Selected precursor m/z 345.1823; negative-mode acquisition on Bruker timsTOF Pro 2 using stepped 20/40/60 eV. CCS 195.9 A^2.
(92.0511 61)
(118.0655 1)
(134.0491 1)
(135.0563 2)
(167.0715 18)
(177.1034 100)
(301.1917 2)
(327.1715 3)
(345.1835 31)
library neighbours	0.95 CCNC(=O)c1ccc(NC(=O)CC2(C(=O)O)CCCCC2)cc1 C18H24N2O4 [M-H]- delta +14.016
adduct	[M-H]-
candidate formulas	C19H26N2O4 (+0.9 ppm), C16H27FN2O5 (-2.4 ppm), C14H27ClN6O2 (+3.4 ppm), C16H30N2O4S (-8.8 ppm), C14H24F2N6O2 (-9.5 ppm); 38 CHNOPSFCl formulas within 10 ppm
formula	C19H26N2O4
smiles	CC(C)NC(=O)c1ccc(NC(=O)CC2(C(=O)O)CCCCC2)cc1
name	1-[({4-[(propan-2-yl)carbamoyl]phenyl}carbamoyl)methyl]cyclohexane-1-carboxylic acid
